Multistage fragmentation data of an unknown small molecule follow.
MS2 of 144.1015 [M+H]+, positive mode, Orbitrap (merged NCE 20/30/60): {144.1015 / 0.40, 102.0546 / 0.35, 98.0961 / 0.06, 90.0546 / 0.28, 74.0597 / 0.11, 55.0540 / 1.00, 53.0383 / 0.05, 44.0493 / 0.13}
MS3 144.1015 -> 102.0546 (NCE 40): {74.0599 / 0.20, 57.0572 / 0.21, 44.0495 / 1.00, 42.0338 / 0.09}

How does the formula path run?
C7H14NO2+ -(C3H6)-> C4H8NO2+
1. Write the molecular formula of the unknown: C7H13NO2
2. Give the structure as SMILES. CN(CC(=O)O)C1CCC1
